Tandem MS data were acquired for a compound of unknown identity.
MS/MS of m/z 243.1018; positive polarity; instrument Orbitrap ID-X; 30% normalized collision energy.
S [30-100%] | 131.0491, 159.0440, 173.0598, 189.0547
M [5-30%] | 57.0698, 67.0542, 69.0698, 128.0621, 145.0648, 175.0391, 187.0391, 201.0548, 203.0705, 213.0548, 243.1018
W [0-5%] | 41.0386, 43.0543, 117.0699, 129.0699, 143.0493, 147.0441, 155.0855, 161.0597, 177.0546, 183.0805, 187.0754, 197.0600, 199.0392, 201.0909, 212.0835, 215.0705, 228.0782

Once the [M+H-H2O]+ adduct is accounted for, M = 243.1018 + 17.0033 = 260.1051 Da.
The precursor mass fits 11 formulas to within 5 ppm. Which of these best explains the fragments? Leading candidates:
C7H18ClFN4O3 -0.2 ppm, 72%
C6H18FN4O4P +0.5 ppm, 98%
C15H16O4 +0.9 ppm, 100%
Result: C15H16O4 (+0.9 ppm, RDBE 8). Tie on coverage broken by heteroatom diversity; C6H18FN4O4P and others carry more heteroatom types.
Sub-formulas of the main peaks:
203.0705 C12H11O3+, loss of C3H4
201.0548 C12H9O3+, loss of C3H6
189.0547 C11H9O3+, loss of C4H6
187.0391 C11H7O3+, loss of butene (C4H8)
175.0391 C10H7O3+, loss of isoprene (C5H8)
173.0598 C11H9O2+, loss of C4H6O
159.0440 C10H7O2+, loss of C5H8O
131.0491 C9H7O+, loss of C6H8O2
69.0698 C5H9+, loss of C10H6O3; prenyl cation
Pathway, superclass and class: Shikimates and Phenylpropanoids / Coumarins / Simple coumarins
Name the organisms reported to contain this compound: Micromelum minutum
Top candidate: Micromarin F, C15H16O4, SMILES COc1ccc2ccc(=O)oc2c1CC=C(C)CO
